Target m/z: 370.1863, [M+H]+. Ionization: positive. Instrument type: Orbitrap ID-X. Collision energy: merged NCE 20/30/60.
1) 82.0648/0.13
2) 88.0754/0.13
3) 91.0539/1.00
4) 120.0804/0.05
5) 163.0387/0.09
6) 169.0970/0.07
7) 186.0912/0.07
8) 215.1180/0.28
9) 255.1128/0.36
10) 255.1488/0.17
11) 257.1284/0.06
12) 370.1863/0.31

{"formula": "C19H23N5O3", "fragments": "186.0912 C12H12NO+, 120.0804 C8H10N+, 91.0539 C7H7+, 88.0754 C4H10NO+, 82.0648 C5H8N+", "smiles": "C(c1ccccc1)N1CC(Cn2cc(C(=O)N3CCOCC3)nn2)CC1=O"}
